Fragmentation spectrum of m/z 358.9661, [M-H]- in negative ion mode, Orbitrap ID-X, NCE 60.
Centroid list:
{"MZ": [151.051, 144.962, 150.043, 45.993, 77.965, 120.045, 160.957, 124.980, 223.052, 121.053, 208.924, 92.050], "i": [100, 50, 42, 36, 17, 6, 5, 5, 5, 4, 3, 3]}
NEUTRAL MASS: 359.9738
PRECURSOR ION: C13H9Cl2N2O4S-
FRAGMENTS: 208.924 C6H3Cl2O2S-; 151.051 C7H7N2O2-; 150.043 C7H6N2O2-; 144.962 C6H3Cl2-; 121.053 C7H7NO-; 120.045 C7H6NO-; 77.965 NO2S-; 45.993 NO2-
FORMULA: C13H10Cl2N2O4S
RDBE: 9
CLASS: Benzene and substituted derivatives / Sulfanilides
GROUPS: aniline nitrogen, nitro, sulfonamide, benzene ring, aryl chloride
SMILES: Cc1cc([N+](=O)[O-])ccc1NS(=O)(=O)c1cc(Cl)ccc1Cl
